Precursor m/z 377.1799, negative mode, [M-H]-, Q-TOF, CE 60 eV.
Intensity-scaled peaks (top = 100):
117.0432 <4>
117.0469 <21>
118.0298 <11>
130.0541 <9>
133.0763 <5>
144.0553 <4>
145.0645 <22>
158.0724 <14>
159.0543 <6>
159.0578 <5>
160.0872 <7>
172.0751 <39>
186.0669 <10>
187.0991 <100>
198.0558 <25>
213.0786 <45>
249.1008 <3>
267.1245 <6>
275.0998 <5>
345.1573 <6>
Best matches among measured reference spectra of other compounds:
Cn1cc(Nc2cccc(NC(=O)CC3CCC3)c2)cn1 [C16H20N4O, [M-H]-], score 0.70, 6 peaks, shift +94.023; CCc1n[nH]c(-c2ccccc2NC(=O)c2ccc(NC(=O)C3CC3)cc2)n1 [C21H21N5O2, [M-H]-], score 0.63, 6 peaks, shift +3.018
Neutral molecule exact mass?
378.1867
What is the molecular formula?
C19H24F2N4O2
Interpreted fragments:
213.0786 C11H9N4O-, 187.0991 C10H11N4-, 172.0751 C11H10NO-, 158.0724 C9H8N3-, 118.0298 C7H4NO-
Proposed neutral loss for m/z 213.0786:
C8H14F2O
Please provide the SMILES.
COC1(C(=O)Nc2cccc(Nc3cnn(C)c3)c2)CCC(C(F)F)CC1
